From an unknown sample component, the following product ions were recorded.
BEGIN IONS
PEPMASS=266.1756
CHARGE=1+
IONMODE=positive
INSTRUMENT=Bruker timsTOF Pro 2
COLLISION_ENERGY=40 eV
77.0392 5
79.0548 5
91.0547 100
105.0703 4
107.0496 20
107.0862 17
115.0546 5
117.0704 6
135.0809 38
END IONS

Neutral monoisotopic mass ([M+H]+): 266.1756 - 1.0073 = 265.1683 Da
8 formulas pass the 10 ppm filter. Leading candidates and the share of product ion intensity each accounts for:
C15H23NO3 +2.0 ppm, 98%
C9H24N5O2P +5.9 ppm, 3%
C13H20FN5 -7.4 ppm, 71%
C8H20FN7O2 +7.8 ppm, 25%
Fragment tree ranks C15H23NO3 first (+2.0 ppm, RDBE 5).
Given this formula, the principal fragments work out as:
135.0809 C9H11O+, loss of C6H13NO2
117.0704 C9H9+, loss of C6H15NO3
115.0546 C9H7+, loss of C6H17NO3
107.0862 C8H11+, loss of C7H13NO3
107.0496 C7H7O+, loss of C8H17NO2
105.0703 C8H9+, loss of C7H15NO3
91.0547 C7H7+, loss of C8H17NO3; benzyl/tropylium
79.0548 C6H7+, loss of C9H17NO3
77.0392 C6H5+, loss of C9H19NO3; phenyl
Pieces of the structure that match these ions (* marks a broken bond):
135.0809 *Cc1ccccc1OCC
91.0547 *Cc1ccccc1*
79.0548 *c1ccccc1*
77.0392 *c1ccccc1*
The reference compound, CCOc1ccccc1CN1CCC(CO)(CO)C1, has the formula C15H23NO3.
